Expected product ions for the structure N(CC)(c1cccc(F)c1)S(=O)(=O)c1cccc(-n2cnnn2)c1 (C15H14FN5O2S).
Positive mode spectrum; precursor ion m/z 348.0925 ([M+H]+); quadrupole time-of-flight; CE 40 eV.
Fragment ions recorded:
masses = [91.0544, 95.0291, 96.0364, 97.0446, 101.0389, 109.0450, 110.0419, 117.0449, 117.0578, 118.0527, 118.0653, 119.0604, 124.0560, 136.0558, 138.0720, 146.0590]
heights = [29, 18, 16, 11, 10, 16, 14, 20, 12, 30, 13, 26, 100, 33, 90, 41]
CCS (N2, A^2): 178.9
